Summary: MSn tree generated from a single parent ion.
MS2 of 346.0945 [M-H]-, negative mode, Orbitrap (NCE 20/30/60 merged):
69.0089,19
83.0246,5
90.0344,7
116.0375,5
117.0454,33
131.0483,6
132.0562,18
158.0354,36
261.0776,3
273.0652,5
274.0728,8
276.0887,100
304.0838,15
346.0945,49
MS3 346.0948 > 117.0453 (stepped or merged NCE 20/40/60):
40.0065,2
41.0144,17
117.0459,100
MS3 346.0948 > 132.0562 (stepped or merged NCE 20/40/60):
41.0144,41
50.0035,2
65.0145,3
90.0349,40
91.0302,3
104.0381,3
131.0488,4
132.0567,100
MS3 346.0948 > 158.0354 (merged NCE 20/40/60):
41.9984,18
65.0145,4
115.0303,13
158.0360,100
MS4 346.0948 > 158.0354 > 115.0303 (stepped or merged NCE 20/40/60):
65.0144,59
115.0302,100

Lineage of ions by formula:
C18H12N5O3- -(C11H7N3O3)-> C7H5N2-
C18H12N5O3- -(C11H6N2O3)-> C7H6N3-
C18H12N5O3- -(C10H8N2O2)-> C8H4N3O- -(CHNO)-> C7H3N2-
Question: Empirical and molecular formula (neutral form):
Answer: C18H13N5O3
Question: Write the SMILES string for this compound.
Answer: Cc1nc(-c2cccc(NC(=O)c3ccc(-c4ncon4)cc3)c2)no1
